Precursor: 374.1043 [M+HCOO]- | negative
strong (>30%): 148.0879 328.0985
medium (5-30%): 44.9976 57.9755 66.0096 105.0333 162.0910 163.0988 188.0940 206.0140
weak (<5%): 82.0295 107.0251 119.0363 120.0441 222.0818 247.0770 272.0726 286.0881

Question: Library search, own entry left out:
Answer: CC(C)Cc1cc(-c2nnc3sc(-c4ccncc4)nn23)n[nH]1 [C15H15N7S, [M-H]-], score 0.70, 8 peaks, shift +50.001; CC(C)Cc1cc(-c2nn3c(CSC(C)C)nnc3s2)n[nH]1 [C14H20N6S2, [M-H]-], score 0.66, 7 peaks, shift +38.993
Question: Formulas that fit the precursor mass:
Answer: C16H18F3NOS (-0.1 ppm), C15H21Cl2N3O (-0.2 ppm), C14H15N7OS (+0.7 ppm), C13H20ClN5OS (-4.9 ppm); 32 CHNOPSFCl formulas within 5 ppm
Question: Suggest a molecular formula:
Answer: C14H15N7OS
Question: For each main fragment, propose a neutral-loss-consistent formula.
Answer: 328.0985 C14H14N7OS-, 206.0140 C7H4N5OS-
Question: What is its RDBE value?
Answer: 11
Question: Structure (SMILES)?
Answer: n1nc2sc(-c3cc(C)on3)nn2c1-c1cc(CC(C)C)[nH]n1
Question: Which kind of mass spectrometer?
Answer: Orbitrap ID-X, MSn scans merged into one pseudo-MS2
Question: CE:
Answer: merged NCE 15/20/40/60
